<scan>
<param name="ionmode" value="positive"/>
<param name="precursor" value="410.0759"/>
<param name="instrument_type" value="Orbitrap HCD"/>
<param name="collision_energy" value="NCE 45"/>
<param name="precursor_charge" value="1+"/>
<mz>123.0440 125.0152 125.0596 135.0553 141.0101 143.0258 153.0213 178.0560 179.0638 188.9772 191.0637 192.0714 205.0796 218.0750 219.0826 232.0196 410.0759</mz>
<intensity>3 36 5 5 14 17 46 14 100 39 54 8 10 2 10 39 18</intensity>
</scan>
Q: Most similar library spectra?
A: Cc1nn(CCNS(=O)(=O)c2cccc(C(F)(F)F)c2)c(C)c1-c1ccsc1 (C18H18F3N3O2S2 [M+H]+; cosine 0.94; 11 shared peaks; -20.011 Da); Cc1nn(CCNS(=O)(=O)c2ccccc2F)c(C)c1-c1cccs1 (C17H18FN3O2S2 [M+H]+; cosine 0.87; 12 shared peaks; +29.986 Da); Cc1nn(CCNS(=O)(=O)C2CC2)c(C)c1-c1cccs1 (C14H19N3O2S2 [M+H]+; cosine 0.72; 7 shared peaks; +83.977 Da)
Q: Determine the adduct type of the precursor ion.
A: [M+H]+
Q: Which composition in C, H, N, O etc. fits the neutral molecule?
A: C18H20ClN3O2S2
Q: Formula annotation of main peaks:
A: 232.0196 C9H11ClNO2S+, 191.0637 C10H11N2S+, 188.9772 C7H6ClO2S+, 179.0638 C9H11N2S+, 125.0152 C7H6Cl+
Q: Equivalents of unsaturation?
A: 10
Q: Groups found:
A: sulfonamide; benzene ring; thiophene; pyrazole; aryl chloride
Q: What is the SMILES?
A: Cc1nn(CCNS(=O)(=O)c2cccc(Cl)c2C)c(C)c1-c1ccsc1
